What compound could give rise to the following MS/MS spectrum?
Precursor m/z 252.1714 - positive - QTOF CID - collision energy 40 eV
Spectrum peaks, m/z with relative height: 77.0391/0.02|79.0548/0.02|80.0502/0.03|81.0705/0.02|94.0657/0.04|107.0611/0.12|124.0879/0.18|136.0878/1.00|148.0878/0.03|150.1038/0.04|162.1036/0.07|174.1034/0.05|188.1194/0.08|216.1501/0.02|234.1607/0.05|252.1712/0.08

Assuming [M+H]+, what neutral mass results? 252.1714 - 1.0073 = 251.1641 Da.
How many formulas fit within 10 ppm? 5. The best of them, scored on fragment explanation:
C10H22FN3O3 -1.6 ppm, 2%
C13H21N3O2 +3.0 ppm, 14%
C11H26NO3P -3.6 ppm, 3%
C12H26ClNO2 -4.3 ppm, 0%
C8H22ClN7 +6.4 ppm, 0%
Formula C13H21N3O2 matches the most product ion signal (+3.0 ppm, 5 rings plus double bonds).
Identify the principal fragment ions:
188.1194 C11H14N3+, loss of C2H8O2
162.1036 C9H12N3+, loss of C4H10O2
136.0878 C7H10N3+, loss of C6H12O2
124.0879 C6H10N3+, loss of C7H12O2
107.0611 C6H7N2+, loss of C7H15NO2
All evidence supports C13H21N3O2 with the connectivity Cc1cnc(NCC(CO)C2CCOC2)nc1C.
